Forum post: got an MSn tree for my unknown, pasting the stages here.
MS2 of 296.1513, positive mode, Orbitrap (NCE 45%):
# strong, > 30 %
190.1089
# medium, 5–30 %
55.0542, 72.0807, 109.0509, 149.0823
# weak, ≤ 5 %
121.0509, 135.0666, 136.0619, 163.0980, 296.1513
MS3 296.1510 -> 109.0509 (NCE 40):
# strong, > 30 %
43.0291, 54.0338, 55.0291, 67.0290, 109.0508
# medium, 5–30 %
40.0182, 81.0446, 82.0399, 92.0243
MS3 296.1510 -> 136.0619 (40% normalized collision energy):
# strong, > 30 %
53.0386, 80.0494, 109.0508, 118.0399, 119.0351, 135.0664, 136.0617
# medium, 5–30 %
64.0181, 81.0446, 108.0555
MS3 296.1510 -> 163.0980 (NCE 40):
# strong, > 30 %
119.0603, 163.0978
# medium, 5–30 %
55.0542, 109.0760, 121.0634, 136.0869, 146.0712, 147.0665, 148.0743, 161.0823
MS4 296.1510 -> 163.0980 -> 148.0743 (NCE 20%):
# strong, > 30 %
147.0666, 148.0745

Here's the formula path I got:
C16H18N5O+ -(C11H12O)-> C5H6N5+
Ionized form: [M+H]+
Top-ranked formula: C16H17N5O
Any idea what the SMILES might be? CC1(C)CN(c2ncnc3[nH]ncc23)Cc2ccccc2O1
Identify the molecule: 2,2-dimethyl-4-{1H-pyrazolo[3,4-d]pyrimidin-4-yl}-2,3,4,5-tetrahydro-1,4-benzoxazepine
